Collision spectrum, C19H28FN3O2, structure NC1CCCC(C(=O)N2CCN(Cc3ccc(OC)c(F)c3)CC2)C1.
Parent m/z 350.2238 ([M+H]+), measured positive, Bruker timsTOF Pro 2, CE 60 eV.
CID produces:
77.0389 102
81.0703 26
91.0544 23
96.0374 57
105.0338 103
109.0470 43
124.0321 32
139.0557 999
